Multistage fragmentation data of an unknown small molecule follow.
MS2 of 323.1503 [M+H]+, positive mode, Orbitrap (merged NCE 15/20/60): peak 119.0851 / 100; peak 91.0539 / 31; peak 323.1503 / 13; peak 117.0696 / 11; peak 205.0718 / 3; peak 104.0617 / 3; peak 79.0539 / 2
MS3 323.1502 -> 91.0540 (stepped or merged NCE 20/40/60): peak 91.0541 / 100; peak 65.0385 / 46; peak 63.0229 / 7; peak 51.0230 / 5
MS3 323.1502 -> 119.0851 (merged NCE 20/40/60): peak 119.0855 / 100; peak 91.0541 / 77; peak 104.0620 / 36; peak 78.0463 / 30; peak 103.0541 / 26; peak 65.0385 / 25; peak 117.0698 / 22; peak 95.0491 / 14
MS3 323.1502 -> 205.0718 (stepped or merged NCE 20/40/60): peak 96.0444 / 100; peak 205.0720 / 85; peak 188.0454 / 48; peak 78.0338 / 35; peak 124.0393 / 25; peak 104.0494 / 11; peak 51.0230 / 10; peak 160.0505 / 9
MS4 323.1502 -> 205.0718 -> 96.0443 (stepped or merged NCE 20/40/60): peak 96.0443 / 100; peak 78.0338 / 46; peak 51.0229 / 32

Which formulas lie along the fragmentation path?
C18H19N4O2+ -(C11H12N4O2)-> C7H7+
C18H19N4O2+ -(C9H8N4O2)-> C9H11+
C18H19N4O2+ -(C9H10)-> C9H9N4O2+
Question: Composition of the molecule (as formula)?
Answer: C18H18N4O2
Question: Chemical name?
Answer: N-[(4-ETHYLPHENYL)METHYL]-2-[5-(PYRIDIN-2-YL)-1,3,4-OXADIAZOL-2-YL]ACETAMIDE
Question: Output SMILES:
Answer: c1(CNC(=O)Cc2nnc(-c3ccccn3)o2)ccc(CC)cc1
